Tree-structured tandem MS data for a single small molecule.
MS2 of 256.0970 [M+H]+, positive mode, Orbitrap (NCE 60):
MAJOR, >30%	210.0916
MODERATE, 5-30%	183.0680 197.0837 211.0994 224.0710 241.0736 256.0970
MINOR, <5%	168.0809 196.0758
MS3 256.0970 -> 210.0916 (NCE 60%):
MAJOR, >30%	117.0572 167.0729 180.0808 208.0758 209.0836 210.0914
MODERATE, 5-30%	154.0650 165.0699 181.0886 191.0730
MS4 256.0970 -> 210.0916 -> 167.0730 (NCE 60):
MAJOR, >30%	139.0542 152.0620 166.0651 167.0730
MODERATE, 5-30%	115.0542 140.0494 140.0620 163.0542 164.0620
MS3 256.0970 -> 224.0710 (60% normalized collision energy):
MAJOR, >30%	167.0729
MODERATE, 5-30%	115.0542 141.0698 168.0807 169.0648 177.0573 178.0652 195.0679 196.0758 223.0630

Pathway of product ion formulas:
C15H14NO3+ -(CH2O2)-> C14H12NO+ -(C2H3O)-> C12H9N+
C15H14NO3+ -(CH4O)-> C14H10NO2+
formula	C15H13NO3
class	Benzopyrans / 1-benzopyrans
name	pranoprofen
smiles	CC(C(=O)O)c1ccc2c(c1)Cc1cccnc1O2
